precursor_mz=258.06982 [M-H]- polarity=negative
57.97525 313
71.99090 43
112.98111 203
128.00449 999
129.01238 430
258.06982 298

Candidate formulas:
C12H15ClFNO2 (-1.7 ppm), C8H13F4N3S (+1.8 ppm), C15H14ClNO (+2.7 ppm), C13H13N3OS (-3.2 ppm), C5H12ClF2N7O (+4.3 ppm); 11 CHNOPSFCl formulas within 5 ppm
What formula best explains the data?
C13H13N3OS
Based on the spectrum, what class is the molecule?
Amino acids, peptides, and analogues
Structural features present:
lactam, benzene ring, indole
Give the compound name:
Necrostatin-1
SMILES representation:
c1cccc2[nH]cc(CC3NC(=S)N(C)C3=O)c12
MS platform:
Orbitrap ID-X
Which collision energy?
merged NCE 20/30/60
